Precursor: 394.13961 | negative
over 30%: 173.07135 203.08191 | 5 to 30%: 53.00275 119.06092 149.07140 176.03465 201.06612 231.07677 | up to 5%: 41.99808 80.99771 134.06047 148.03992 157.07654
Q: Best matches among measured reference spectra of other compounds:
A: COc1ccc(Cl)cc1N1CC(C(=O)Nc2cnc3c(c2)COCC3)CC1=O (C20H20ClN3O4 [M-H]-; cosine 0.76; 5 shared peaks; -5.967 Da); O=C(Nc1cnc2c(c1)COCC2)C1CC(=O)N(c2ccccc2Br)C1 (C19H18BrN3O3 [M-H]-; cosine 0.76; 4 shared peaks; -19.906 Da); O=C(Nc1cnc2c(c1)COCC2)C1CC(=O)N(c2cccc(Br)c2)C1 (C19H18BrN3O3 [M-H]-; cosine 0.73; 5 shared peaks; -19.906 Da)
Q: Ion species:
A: [M-H]-
Q: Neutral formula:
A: C21H21N3O5
Q: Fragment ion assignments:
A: 231.07677 C12H11N2O3-; 203.08191 C11H11N2O2-; 201.06612 C11H9N2O2-; 176.03465 C9H6NO3-; 173.07135 C10H9N2O-; 149.07140 C8H9N2O-; 119.06092 C7H7N2-; 53.00275 C3HO-
Q: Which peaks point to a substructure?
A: 41.99808 = cyanate
Q: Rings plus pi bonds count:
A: 13
Q: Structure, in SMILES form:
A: O=C(Nc1cnc2c(c1)COCC2)C1CC(=O)N(c2ccc3c(c2)OCCO3)C1
Q: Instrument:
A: Orbitrap ID-X
Q: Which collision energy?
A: NCE 60
